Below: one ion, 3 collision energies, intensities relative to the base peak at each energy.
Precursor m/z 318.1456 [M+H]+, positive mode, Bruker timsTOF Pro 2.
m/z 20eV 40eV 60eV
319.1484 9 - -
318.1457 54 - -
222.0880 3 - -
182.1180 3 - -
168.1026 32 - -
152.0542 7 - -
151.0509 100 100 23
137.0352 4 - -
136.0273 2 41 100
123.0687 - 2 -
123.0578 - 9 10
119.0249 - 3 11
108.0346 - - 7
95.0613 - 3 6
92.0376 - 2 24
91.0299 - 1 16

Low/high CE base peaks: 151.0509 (C7H7N2O2+) / 136.0273 (C6H4N2O2+).
fragments	168.1026 C9H14NO2+; 151.0509 C7H7N2O2+; 136.0273 C6H4N2O2+; 119.0249 C6H3N2O+; 92.0376 C5H4N2+; 91.0299 C5H3N2+
formula	C16H19N3O4
smiles	C(=O)(Nc1cccnc1OC)N1CCOC(c2ccc(C)o2)C1
